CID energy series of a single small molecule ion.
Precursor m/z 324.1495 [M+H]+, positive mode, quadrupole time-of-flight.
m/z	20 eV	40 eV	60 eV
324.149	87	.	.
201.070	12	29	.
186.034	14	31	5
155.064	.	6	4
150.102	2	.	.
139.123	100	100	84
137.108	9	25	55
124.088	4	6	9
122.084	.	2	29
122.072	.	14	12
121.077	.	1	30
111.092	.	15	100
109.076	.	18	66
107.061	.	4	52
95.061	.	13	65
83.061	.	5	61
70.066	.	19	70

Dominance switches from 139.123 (C8H15N2+) to 111.092 (C6H11N2+) across the collision energy range.
{"fragments": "201.070 C8H13N2O2S+, 139.123 C8H15N2+, 137.108 C8H13N2+, 122.084 C7H10N2+, 122.072 C6H8N3+, 121.077 C7H9N2+, 111.092 C6H11N2+, 109.076 C6H9N2+", "formula": "C14H21N5O2S", "smiles": "CCc1nn(C)c(CC)c1S(=O)(=O)Nc1nc(C)cc(C)n1", "name": "N-(4,6-dimethylpyrimidin-2-yl)-3,5-diethyl-1-methyl-1H-pyrazole-4-sulfonamide"}
